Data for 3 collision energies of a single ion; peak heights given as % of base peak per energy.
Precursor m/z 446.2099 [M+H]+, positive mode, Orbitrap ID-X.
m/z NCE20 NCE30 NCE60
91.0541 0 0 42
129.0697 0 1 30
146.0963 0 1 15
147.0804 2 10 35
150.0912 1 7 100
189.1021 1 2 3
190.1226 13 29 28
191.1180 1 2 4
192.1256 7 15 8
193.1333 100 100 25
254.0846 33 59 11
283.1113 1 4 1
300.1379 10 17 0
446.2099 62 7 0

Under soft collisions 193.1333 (C11H17N2O+) leads; under hard collisions 150.0912 (C9H12NO+) leads.
FRAGMENTS	300.1379 C13H22N3O3S+; 254.0846 C12H16NO3S+; 193.1333 C11H17N2O+; 192.1256 C11H16N2O+; 190.1226 C12H16NO+; 150.0912 C9H12NO+; 147.0804 C10H11O+; 146.0963 C10H12N+
FORMULA	C23H31N3O4S
SMILES	COc1ccccc1N1CCN(S(=O)(=O)CCNC(=O)CCCc2ccccc2)CC1
